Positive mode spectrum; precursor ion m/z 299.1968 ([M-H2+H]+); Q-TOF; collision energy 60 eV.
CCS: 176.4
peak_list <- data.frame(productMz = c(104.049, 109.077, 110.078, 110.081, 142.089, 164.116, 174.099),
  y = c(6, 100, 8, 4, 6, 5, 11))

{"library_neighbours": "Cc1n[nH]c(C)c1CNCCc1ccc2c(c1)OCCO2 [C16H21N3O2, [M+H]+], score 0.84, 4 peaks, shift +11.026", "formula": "C16H24N6", "groups": "tertiary amine, pyrrolidine, pyrazole", "smiles": "Cc1c(CN2CCCC2c2ccc(N(C)C)nn2)cnn1C", "name": "6-{1-[(1,5-dimethyl-1H-pyrazol-4-yl)methyl]pyrrolidin-2-yl}-N,N-dimethylpyridazin-3-amine"}
